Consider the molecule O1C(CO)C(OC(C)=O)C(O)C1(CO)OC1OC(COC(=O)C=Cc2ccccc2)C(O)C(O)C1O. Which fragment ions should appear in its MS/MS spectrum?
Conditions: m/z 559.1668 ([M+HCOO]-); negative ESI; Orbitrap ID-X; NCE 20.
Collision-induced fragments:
big peaks [> 30 %]:
147.0451,453.1378
mid-size peaks [5–30 %]:
59.0137,305.0858
small peaks [≤ 5 %]:
113.0245,365.1060,513.1585
